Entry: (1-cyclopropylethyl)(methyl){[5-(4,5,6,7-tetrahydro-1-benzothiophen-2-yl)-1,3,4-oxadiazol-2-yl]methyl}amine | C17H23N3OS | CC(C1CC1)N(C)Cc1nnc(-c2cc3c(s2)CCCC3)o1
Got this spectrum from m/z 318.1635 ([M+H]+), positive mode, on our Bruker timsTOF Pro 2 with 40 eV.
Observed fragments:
[112.1131:18] [C7H14N+],
[164.0541:7],
[165.0376:50],
[180.0483:6],
[207.0596:100] [C10H11N2OS+]
CCS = 186.6
